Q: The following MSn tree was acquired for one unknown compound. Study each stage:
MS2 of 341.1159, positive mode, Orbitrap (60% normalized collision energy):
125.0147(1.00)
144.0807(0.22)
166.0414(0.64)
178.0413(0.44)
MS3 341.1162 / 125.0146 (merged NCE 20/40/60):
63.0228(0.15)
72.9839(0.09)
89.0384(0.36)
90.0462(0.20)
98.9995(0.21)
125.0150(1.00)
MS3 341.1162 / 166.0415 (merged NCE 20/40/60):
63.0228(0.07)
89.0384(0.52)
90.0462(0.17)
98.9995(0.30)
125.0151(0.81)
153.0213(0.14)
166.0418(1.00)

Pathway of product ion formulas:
C18H18ClN4O+, minus C11H12N4O gives C7H6Cl+
{"adduct": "[M+H]+", "formula": "C18H17ClN4O", "smiles": "Cc1cccc(NC(=O)c2nnn(-c3cc(C)ccc3Cl)c2C)c1"}
